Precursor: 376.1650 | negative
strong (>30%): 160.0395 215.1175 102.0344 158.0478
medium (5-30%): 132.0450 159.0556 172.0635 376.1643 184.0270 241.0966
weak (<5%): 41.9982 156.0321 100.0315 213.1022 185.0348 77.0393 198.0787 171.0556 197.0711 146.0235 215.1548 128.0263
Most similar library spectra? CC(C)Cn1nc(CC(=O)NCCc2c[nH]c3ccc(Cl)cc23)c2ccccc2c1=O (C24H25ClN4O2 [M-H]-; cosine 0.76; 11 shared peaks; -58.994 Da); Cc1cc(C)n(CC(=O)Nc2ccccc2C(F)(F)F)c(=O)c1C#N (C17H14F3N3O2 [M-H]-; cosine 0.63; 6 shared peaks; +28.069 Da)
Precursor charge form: [M-H]-
Monoisotopic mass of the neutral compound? 377.1739
Candidate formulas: C20H25F2N3S (-3.8 ppm), C18H27N5S2 (+3.9 ppm), C22H23N3O3 (-4.4 ppm); 34 CHNOPSFCl formulas within 5 ppm
Deduce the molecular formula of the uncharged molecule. C22H23N3O3
Fragment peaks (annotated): 241.0966 C14H13N2O2-; 215.1175 C13H15N2O-; 184.0270 C10H4N2O2-; 172.0635 C10H8N2O-; 160.0395 C9H6NO2-; 159.0556 C9H7N2O-; 158.0478 C9H6N2O-; 132.0450 C8H6NO-
Characteristic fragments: 41.9982 = cyanate
Unsaturation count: 13
Q: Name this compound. EiM08-38448
Inferred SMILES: CC(C)Cn1nc(CC(=O)NCC(=O)c2ccccc2)c2ccccc2c1=O
Instrument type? Orbitrap ID-X, MSn scans merged into one pseudo-MS2
Which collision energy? NCE 15/20/40/60 merged
